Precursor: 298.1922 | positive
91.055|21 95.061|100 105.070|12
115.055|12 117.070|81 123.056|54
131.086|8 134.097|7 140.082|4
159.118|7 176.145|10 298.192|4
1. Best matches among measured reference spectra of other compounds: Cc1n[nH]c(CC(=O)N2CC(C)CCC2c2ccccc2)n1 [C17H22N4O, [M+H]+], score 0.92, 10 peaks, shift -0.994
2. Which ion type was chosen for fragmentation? [M+H]+
3. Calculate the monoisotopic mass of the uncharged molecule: 297.1841
4. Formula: C18H23N3O
5. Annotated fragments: 123.056 C6H7N2O+; 117.070 C9H9+; 115.055 C9H7+; 95.061 C5H7N2+; 91.055 C7H7+
6. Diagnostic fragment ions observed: 91.055 = benzyl/tropylium
7. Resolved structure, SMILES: CC1CC(c2ccccc2)C(C)N1C(=O)Cc1cnn(C)c1
8. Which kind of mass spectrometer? Bruker timsTOF Pro 2
9. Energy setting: 40 eV
10. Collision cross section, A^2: 173.6
